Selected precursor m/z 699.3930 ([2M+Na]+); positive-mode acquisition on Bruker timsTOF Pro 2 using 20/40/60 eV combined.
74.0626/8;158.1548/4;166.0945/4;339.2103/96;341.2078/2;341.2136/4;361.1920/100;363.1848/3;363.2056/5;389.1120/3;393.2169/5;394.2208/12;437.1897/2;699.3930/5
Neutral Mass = 338.2028
Formula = C18H30N2O2S
Fragments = 361.1920 C18H30N2NaO2S+, 158.1548 C9H20NO+
Smiles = Cc1ccc(CC(C)NC(=O)NC2CCOC(C(C)(C)C)C2)s1
